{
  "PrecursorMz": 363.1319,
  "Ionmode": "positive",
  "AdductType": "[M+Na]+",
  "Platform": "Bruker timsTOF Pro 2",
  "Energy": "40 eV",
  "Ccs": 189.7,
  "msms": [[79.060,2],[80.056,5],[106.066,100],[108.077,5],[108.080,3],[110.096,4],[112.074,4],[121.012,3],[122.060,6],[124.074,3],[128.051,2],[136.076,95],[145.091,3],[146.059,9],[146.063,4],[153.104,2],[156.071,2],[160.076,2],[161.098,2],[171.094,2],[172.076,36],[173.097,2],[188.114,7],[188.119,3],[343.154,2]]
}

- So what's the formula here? C19H20N2O4
- Identify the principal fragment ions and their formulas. 172.076 C11H10NO+; 146.063 C9H8NO+; 146.059 C7H9NNaO+; 145.091 C10H11N+; 136.076 C8H10NO+; 122.060 C7H8NO+; 106.066 C7H8N+
- What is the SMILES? C1C(=O)N(c2ccccc2)CC1NC(=O)c1cc(OC)ccc1OC
- What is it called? 2,5-dimethoxy-N-(5-oxo-1-phenylpyrrolidin-3-yl)benzamide
